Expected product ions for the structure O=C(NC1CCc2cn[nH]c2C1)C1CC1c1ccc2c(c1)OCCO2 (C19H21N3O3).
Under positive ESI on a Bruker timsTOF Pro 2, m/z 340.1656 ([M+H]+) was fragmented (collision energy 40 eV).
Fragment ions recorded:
0-5%: 203.070 131.049 185.060
5-30%: 175.076 94.066
30-100%: 121.076
CCS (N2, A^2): 194.0
